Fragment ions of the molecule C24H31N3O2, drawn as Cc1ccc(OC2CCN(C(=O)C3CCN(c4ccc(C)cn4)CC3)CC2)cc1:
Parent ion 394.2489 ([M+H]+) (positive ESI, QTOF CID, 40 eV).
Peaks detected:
strong (>30%): 121.077 175.124 203.119
medium (5-30%): 109.077 147.093 173.108 185.108
weak (<5%): 84.082 135.092 192.139 286.182 394.249
CCS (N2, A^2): 203.2
